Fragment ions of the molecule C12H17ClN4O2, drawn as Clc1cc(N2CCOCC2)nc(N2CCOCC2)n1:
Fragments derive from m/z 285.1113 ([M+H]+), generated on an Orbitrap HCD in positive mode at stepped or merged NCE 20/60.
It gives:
mz: [93.045, 129.021, 137.071, 161.082, 170.048, 197.059, 241.085, 285.111]
intensity: [0.042, 0.037, 0.028, 0.025, 0.037, 0.103, 0.232, 1.000]
